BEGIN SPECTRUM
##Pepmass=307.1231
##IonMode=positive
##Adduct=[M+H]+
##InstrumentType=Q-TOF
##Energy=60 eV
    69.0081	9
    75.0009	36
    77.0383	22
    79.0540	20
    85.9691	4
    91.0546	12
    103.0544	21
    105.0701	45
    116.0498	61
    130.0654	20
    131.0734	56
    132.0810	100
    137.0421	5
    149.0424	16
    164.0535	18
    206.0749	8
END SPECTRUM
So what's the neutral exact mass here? 306.1150. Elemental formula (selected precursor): C14H19N4O2S+. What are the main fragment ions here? 105.0701 C8H9+; 103.0544 C8H7+; 77.0383 C6H5+. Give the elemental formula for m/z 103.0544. C8H7+. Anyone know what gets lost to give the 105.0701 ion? C6H10N4O2S. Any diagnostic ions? 77.0383 = phenyl. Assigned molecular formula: C14H18N4O2S. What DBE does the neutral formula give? 8. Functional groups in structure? alcohol; urea; benzene ring. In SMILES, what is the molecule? Cc1cc(C)cc(-c2nnc(NC(=O)NC(C)CO)s2)c1. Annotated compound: 1-[5-(3,5-dimethylphenyl)-1,3,4-thiadiazol-2-yl]-3-[(2S)-1-hydroxypropan-2-yl]urea.
